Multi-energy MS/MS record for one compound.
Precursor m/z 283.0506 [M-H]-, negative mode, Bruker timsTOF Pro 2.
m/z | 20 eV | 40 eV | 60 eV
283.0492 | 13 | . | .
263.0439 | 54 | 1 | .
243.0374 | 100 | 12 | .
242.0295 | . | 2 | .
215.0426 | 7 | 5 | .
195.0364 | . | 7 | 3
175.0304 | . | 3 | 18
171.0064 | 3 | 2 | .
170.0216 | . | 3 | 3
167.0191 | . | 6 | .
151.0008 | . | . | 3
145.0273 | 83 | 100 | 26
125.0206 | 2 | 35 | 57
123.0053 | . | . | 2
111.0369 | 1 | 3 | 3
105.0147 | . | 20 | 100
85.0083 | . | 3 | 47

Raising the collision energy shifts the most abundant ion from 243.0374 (C13H5F2N2O-) to 105.0147 (C7H2F-).
Q: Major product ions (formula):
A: 263.0439 C13H6F3N2O-, 243.0374 C13H5F2N2O-, 145.0273 C7H4F3-, 125.0206 C7H3F2-, 105.0147 C7H2F-
Q: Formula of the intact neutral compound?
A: C13H8F4N2O
Q: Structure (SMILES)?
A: O=C(Cc1cc(F)c(F)cc1F)Nc1ccncc1F
Q: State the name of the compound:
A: N-(3-fluoropyridin-4-yl)-2-(2,4,5-trifluorophenyl)acetamide
